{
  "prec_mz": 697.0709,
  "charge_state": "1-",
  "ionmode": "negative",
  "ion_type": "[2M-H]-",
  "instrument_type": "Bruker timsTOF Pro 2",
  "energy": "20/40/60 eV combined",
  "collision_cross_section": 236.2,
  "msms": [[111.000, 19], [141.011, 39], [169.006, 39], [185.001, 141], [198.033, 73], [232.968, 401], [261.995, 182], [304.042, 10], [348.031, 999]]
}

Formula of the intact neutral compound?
C13H16ClNO6S
Peak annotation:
348.031 C13H15ClNO6S-, 261.995 C9H9ClNO4S-, 232.968 C8H6ClO4S-
Equivalents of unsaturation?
6
Identify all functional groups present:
carboxylic acid, ester, methoxy, sulfonamide, benzene ring, aryl chloride
Propose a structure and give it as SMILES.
CCC(C(=O)O)N(C)S(=O)(=O)c1ccc(C(=O)OC)c(Cl)c1
